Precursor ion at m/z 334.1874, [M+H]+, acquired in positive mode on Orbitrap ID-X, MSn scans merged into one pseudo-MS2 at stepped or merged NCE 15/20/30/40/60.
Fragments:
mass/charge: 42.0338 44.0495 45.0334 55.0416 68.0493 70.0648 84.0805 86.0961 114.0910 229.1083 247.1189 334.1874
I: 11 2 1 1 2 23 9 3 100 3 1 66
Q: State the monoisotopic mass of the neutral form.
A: 333.1801
Q: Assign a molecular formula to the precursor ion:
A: C16H24N5O3+
Q: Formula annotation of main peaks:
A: 114.0910 C6H12NO+, 84.0805 C5H10N+, 70.0648 C4H8N+, 42.0338 C2H4N+
Q: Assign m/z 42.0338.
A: C2H4N+
Q: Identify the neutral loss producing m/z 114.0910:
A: C10H12N4O2
Q: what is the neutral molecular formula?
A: C16H23N5O3
Q: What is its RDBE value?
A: 8
Q: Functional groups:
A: tertiary amine; pyridine; morpholine; pyrimidine
Q: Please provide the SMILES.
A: Cc1cnc2c(c1NCCN1CCOCC1)c(=O)n(C)c(=O)n2C
